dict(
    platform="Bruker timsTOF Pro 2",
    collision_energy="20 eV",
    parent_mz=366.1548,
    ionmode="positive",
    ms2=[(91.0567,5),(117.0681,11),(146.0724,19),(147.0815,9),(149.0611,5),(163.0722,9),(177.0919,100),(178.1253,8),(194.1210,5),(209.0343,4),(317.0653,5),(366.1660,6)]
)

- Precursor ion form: [M+H]+
- Candidate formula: C19H19N5O3
- Can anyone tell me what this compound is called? 6,7-dimethoxy-2-[2-(1H-1,2,3,4-tetrazol-1-yl)benzoyl]-1,2,3,4-tetrahydroisoquinoline
- Compound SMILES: COc1cc2c(cc1OC)CN(C(=O)c1ccccc1-n1cnnn1)CC2
